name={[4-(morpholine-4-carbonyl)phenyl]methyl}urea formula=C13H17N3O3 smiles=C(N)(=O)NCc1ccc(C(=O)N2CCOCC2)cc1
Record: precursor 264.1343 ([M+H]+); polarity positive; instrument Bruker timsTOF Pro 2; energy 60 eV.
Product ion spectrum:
77.040,0.52
79.055,0.11
89.039,1.00
90.047,0.47
91.055,0.55
103.055,0.08
104.050,0.65
105.034,0.06
105.071,0.06
106.066,0.06
116.050,0.04
118.042,0.09
118.064,0.03
130.067,0.03
132.045,0.41
132.081,0.05
160.041,0.10
176.108,0.06
CCS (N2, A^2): 163.8
